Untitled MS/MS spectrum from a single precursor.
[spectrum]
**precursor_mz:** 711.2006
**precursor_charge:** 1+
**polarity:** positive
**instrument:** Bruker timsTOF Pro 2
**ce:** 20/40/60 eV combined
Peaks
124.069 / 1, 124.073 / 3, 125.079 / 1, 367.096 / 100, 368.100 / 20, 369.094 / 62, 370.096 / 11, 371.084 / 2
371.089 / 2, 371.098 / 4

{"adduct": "[2M+Na]+", "formula": "C16H22Cl2N2O2", "smiles": "CCCC(NC(=O)N1CCCC1CO)c1ccc(Cl)c(Cl)c1", "name": "N-[1-(3,4-dichlorophenyl)butyl]-2-(hydroxymethyl)pyrrolidine-1-carboxamide"}
